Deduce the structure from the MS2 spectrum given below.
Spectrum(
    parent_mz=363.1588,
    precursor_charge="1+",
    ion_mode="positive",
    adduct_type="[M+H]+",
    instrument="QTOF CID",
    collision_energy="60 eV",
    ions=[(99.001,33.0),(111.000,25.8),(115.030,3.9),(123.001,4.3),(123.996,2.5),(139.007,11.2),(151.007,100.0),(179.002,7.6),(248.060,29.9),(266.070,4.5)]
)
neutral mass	362.1510
precursor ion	C18H24ClN4O2+
fragments	248.060 C12H11ClN3O+; 111.000 C6H4Cl+
formula	C18H23ClN4O2
rdbe	9
groups	amide; benzene ring; aryl chloride
smiles	CCC1(NC(=O)c2nc(C(C)C)n(-c3ccccc3Cl)n2)CCOC1
